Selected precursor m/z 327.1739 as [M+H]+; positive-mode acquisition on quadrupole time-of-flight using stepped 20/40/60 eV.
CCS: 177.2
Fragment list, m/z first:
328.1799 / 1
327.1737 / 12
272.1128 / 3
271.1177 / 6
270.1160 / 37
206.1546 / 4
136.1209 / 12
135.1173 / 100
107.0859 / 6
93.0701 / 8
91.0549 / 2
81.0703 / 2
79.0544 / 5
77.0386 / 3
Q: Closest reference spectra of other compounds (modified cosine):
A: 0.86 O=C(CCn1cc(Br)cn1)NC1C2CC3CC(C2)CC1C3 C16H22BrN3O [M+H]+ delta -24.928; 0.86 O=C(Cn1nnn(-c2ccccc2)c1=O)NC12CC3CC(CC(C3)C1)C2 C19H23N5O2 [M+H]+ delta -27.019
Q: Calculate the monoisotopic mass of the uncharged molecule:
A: 326.1664
Q: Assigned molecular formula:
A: C16H26N2O3S
Q: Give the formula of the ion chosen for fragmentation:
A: C16H27N2O3S+
Q: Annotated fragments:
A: 270.1160 C13H20NO3S+; 206.1546 C13H20NO+; 135.1173 C10H15+; 107.0859 C8H11+; 93.0701 C7H9+; 79.0544 C6H7+
Q: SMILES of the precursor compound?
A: O=C(NCCS(=O)(=O)NC1CC1)C12CC3CC(CC(C3)C1)C2
Q: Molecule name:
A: N-[2-(cyclopropylsulfamoyl)ethyl]adamantane-1-carboxamide
